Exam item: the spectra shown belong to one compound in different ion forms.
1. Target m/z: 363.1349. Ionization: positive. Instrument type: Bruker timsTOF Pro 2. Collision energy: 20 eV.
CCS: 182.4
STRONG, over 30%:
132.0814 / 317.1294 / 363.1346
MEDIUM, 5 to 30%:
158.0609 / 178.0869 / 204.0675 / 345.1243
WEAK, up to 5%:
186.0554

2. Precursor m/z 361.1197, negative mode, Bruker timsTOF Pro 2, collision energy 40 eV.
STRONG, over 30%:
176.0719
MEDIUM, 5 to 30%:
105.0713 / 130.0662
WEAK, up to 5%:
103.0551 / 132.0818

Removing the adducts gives 362.1276 from 363.1349 as [M+H]+, 362.1270 from 361.1197 as [M-H]-.
Question: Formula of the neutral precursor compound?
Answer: C21H18N2O4
Question: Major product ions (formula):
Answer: from the [M+H]+ precursor, 345.1243 C21H17N2O3+, 317.1294 C20H17N2O2+, 178.0869 C10H12NO2+, 158.0609 C10H8NO+, 132.0814 C9H10N+
Question: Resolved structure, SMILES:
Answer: O=C(O)C1Cc2ccccc2CN1C(=O)Cc1coc(-c2ccccc2)n1
